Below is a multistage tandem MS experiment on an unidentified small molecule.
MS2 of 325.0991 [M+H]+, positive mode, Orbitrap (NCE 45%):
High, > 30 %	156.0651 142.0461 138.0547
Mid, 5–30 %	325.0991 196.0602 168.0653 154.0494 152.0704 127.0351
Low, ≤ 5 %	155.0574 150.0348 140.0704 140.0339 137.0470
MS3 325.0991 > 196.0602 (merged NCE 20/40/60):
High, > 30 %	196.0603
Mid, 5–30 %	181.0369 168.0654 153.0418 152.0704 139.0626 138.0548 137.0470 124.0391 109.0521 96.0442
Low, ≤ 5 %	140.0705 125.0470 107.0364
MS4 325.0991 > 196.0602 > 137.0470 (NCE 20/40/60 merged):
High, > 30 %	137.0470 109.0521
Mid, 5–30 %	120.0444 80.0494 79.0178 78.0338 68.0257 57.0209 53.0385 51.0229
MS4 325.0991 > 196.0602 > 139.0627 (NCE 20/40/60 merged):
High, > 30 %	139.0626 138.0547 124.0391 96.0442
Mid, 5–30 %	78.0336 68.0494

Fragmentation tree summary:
C15H15F2N2O4+ -(C6H5F2N)-> C9H10NO4+ -(C2H3O2)-> C7H7NO2+
C15H15F2N2O4+ -(C6H5F2N)-> C9H10NO4+ -(C2HO2)-> C7H9NO2+
- Proposed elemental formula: C15H14F2N2O4
- Give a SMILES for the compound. COc1cn(CC(=O)Nc2ccc(F)cc2F)c(CO)cc1=O
